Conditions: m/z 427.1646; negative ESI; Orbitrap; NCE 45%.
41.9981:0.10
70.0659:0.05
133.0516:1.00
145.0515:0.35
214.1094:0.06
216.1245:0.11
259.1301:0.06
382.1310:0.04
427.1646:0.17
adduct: [M-H]-
formula: C21H25ClN6O2
fragments: 216.1245 C11H14N5-; 214.1094 C11H12N5-; 145.0515 C7H5N4-; 133.0516 C6H5N4-; 41.9981 CNO-
rdbe: 12
class: Organic acids and derivatives > Carboxylic acids and derivatives > Amino acids, peptides, and analogues
groups: amide; alcohol; primary amine; benzene ring; piperidine; pyrimidine; aryl chloride
name: capivasertib
smiles: NC1(C(=O)NC(CCO)c2ccc(Cl)cc2)CCN(c2ncnc3[nH]ccc23)CC1
